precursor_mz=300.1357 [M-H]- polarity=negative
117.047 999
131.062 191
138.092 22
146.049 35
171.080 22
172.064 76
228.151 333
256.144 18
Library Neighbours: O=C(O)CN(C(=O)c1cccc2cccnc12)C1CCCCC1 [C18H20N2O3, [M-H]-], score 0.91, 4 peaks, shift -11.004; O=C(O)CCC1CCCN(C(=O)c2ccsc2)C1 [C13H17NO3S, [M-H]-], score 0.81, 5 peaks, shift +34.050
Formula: C16H19N3O3
Groups: carboxylic acid; amide; nitrile; pyridine; piperidine
Smiles: Cc1nc(C(=O)N2CCCC(CCC(=O)O)C2)ccc1C#N
Instrument: Bruker timsTOF Pro 2
Collision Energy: 40 eV
Ccs: 172.1
